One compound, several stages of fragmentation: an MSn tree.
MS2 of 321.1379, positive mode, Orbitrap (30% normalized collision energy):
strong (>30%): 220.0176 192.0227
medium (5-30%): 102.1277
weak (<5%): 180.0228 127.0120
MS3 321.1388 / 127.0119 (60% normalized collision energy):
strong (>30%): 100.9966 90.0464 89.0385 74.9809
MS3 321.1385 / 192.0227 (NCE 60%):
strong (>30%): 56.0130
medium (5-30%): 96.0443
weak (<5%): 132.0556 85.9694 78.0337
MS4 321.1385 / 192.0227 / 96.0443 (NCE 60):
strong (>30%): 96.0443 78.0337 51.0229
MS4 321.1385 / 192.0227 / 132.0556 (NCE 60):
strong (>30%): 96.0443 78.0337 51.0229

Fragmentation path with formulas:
C15H21N4O2S+, minus C7H15NO gives C8H6N3OS+, minus C3N2S gives C5H6NO+
C15H21N4O2S+, minus C7H15NO gives C8H6N3OS+, minus COS gives C7H6N3+
Which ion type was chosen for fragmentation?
[M+H]+
What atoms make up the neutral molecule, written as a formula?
C15H20N4O2S
Structure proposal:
CC(C)N(C(=O)CSc1nc(=O)n2ccccc2n1)C(C)C
